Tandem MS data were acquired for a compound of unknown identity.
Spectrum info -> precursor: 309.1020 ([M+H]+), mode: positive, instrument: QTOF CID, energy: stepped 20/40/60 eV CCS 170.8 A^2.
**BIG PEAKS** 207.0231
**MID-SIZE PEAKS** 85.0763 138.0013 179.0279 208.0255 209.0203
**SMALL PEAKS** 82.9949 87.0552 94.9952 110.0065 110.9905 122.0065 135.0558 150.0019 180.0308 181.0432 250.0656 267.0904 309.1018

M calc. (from [M+H]+): 309.1020 - 1.0073 = 308.0947 Da
Mass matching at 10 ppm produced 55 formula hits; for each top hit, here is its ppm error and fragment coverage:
C13H16N4O3S +1.3 ppm, 86%
C12H18ClFN2O4 +2.6 ppm, 80%
C11H18FN2O5P +3.2 ppm, 74%
C8H17ClN8OS +4.1 ppm, 78%
For C13H16N4O3S, m/z 150.0019 corresponds to C7H4NOS+; C12H18ClFN2O4 offers no such fragment.
C13H16N4O3S was retained as the molecular formula: +1.3 ppm, RDBE 8, best fragment agreement.
Product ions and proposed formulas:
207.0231 C9H7N2O2S+, loss of C4H10N2O
181.0432 C8H9N2OS+, loss of C5H8N2O2
179.0279 C8H7N2OS+, loss of C5H10N2O2
85.0763 C4H9N2+, loss of C9H8N2O3S
Give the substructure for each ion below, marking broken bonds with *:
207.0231 *C(=O)c1sc2ncn(C)c(=O)c2c1C
181.0432 *c1sc2ncn(C)c(=O)c2c1C
179.0279 *c1sc2ncn(C)c(=O)c2c1C
Formula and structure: C13H16N4O3S; C(C)(=O)NCCNC(=O)c1sc2ncn(C)c(=O)c2c1C
